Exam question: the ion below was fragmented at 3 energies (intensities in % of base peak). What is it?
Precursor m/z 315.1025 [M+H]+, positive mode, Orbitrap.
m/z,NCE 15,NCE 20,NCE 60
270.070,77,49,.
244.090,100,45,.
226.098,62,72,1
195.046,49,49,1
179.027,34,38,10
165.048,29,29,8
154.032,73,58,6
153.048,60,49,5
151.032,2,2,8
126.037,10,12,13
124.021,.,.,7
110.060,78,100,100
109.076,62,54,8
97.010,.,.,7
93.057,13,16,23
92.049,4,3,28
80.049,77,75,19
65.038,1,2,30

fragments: 154.032 C7H8NOS+; 126.037 C6H8NS+; 109.076 C6H9N2+; 93.057 C6H7N+; 92.049 C6H6N+; 80.049 C5H6N+
formula: C14H14N6OS
smiles: c1ccc(CNC(=O)c2c(-n3cnnn3)sc(C)c2C)nc1
